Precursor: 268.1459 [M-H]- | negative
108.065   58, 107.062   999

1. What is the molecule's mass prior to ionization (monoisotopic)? 269.1528
2. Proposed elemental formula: C16H19N3O
3. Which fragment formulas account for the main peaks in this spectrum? 107.062 C6H7N2-
4. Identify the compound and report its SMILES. CCc1ccc(CNC(=O)Nc2ccncc2C)cc1
5. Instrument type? Bruker timsTOF Pro 2
6. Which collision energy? 40 eV
7. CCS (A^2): 174.4
